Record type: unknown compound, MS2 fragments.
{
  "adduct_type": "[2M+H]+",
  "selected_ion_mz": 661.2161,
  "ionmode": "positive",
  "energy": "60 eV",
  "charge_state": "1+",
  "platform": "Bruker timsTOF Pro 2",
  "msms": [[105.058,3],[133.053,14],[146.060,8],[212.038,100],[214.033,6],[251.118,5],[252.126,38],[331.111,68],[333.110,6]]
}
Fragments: 331.111 C17H19N2O3S+, 212.038 C9H10NO3S+, 146.060 C9H8NO+
Formula: C17H18N2O3S
Groups: amide, aniline nitrogen, sulfonamide, benzene ring
Smiles: Cc1ccc(C(=O)N2CCc3ccccc32)cc1NS(C)(=O)=O
